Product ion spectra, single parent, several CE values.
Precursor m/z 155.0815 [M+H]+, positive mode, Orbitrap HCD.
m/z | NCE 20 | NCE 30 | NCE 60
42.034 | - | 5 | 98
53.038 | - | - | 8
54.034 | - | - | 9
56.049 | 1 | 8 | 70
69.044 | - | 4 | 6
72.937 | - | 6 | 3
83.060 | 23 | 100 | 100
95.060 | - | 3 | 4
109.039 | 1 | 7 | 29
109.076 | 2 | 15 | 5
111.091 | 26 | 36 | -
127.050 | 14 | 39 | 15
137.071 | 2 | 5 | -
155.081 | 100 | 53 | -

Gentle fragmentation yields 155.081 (C7H11N2O2+) as the main ion, while stronger fragmentation makes 83.060 (C4H7N2+) the main ion.
{"fragments": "127.050 C5H7N2O2+, 111.091 C6H11N2+, 109.076 C6H9N2+, 109.039 C5H5N2O+, 83.060 C4H7N2+", "formula": "C7H10N2O2", "smiles": "CCn1ncc(C(=O)O)c1C"}
